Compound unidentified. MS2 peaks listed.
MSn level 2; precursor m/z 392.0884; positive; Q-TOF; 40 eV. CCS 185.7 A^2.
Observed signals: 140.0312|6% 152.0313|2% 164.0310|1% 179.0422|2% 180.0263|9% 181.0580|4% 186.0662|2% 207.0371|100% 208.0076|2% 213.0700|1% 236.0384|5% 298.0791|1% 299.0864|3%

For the [M+H]+ case the neutral comes to 392.0884 - 1.0073 = 391.0811 Da.
Elemental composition C18H15F2N3O3S (+2.3 ppm, RDBE 12), picked from 168 formulas within 10 ppm.
Main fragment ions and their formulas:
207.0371 C10H5F2N2O+, loss of C8H11NO2S
181.0580 C9H7F2N2+, loss of C9H9NO3S
Putative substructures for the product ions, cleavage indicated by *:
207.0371 *C(=O)c1cnn(-c2ccc(F)cc2F)c1
181.0580 *c1cnn(-c2ccc(F)cc2F)c1
The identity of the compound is CCS(=O)(=O)c1ccc(NC(=O)c2cnn(-c3ccc(F)cc3F)c2)cc1, formula C18H15F2N3O3S.
Heads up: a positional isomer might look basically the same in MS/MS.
